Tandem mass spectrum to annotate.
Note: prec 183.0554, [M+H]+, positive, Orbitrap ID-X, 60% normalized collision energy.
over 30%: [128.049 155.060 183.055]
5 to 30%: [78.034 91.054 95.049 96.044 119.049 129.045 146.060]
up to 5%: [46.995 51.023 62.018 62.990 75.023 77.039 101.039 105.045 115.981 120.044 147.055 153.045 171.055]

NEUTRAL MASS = 182.0480
FRAGMENTS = 155.060 C10H7N2+; 153.045 C10H5N2+; 78.034 C5H4N+
NEUTRAL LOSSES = CO (carbon monoxide) to 155.060; CH2O (formaldehyde) to 153.045
FORMULA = C11H6N2O
RDBE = 10
GROUPS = ketone, pyridine
NAME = 1,8-Diazafluoren-9-one
SMILES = O=C1c2ncccc2-c2cccnc21
